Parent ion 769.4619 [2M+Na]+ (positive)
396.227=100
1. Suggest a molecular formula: C21H31N3O3
2. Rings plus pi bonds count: 8
3. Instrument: Bruker timsTOF Pro 2
4. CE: 40 eV
5. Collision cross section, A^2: 271.2
